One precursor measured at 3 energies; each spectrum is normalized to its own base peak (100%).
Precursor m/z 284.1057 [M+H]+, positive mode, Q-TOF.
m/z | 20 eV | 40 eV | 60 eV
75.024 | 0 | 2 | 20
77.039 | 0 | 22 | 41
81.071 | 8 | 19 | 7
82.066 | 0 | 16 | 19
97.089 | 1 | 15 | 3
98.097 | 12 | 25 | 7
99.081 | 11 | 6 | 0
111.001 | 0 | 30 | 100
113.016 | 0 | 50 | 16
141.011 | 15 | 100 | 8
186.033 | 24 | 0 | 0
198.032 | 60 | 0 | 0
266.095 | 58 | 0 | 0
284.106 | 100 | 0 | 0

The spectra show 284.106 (C14H19ClNO3+) as the strongest signal at low energy, with 111.001 (C6H4Cl+) taking its place at high energy.
- Write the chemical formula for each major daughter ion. 266.095 C14H17ClNO2+, 198.032 C9H9ClNO2+, 186.033 C8H9ClNO2+, 141.011 C7H6ClO+, 113.016 C6H6Cl+, 111.001 C6H4Cl+, 99.081 C6H11O+, 98.097 C6H12N+
- Provide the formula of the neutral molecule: C14H18ClNO3
- What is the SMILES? CC1(CO)CCCN1C(=O)COc1ccccc1Cl
